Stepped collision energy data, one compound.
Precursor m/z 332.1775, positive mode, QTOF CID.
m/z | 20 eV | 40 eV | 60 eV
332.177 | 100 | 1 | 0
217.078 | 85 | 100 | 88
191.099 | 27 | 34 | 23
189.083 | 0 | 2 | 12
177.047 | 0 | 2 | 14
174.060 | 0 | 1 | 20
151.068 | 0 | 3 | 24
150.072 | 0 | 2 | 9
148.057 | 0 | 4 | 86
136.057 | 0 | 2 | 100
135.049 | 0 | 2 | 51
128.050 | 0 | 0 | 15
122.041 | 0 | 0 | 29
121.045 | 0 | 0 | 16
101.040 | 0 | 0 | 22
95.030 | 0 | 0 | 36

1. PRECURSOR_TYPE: [M+H]+
2. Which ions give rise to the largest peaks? 217.078 C12H10FN2O+, 191.099 C11H12FN2+, 189.083 C11H10FN2+, 174.060 C10H7FN2+, 95.030 C6H4F+
3. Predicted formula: C18H22FN3O2
4. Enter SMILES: Cc1nn(-c2ccc(F)cc2)c(C)c1C(=O)NCC1CCCOC1
